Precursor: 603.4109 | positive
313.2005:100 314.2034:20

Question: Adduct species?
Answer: [2M+Na]+
Question: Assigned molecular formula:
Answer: C16H26N4O
Question: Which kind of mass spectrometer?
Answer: Bruker timsTOF Pro 2
Question: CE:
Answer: 40 eV
Question: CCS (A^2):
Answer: 273.3
